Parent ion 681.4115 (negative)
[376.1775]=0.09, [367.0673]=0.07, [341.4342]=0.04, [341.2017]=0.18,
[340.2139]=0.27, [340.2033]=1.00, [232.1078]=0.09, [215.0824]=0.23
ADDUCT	[2M-H]-
FORMULA	C20H27N3O2
FRAGMENTS	340.2033 C20H26N3O2-, 232.1078 C12H14N3O2-, 215.0824 C12H11N2O2-
SMILES	O=C(NCCC1=CCCCC1)NCc1cccc(NC(=O)C2CC2)c1
INSTRUMENT	Bruker timsTOF Pro 2
COLLISION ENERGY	40 eV
CCS	262.1
